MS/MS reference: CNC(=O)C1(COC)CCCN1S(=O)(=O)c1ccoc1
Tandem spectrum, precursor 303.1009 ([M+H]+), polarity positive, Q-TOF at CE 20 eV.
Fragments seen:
mz,intensity,formula
98.061,8,C5H8NO+
112.076,22,C6H10NO+
113.084,9,C6H11NO+
114.092,100,C6H12NO+
214.054,32,C9H12NO3S+
244.064,76,C10H14NO4S+
271.075,14,C11H15N2O4S+
303.101,15,C12H19N2O5S+
